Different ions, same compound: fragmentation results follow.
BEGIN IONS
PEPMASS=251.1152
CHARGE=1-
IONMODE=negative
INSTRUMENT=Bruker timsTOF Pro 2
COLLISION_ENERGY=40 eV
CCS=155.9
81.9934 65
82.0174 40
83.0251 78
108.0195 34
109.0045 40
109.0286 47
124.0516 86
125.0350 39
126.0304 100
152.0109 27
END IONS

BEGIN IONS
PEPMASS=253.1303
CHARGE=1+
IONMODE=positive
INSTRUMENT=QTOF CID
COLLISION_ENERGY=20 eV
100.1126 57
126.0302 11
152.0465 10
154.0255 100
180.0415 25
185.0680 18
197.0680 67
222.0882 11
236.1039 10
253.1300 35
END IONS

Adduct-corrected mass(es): 252.1225 from 251.1152 as [M-H]-, 252.1230 from 253.1303 as [M+H]+.
1. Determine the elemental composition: C11H16N4O3
2. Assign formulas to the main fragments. from the [M+H]+ precursor, 197.0680 C7H9N4O3+; 185.0680 C6H9N4O3+; 180.0415 C7H6N3O3+; 154.0255 C5H4N3O3+; 100.1126 C6H14N+
3. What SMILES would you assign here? CN(C(=O)c1[nH]c(=O)[nH]c(=O)c1N)C1CC1(C)C
